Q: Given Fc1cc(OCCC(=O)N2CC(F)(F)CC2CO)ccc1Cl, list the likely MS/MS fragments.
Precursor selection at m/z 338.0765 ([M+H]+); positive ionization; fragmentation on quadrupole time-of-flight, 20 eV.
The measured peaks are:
> 120.063 24
> 138.073 100
> 159.002 5
> 192.084 9
> 201.012 28
> 320.067 9
> 338.077 77
CCS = 169.2
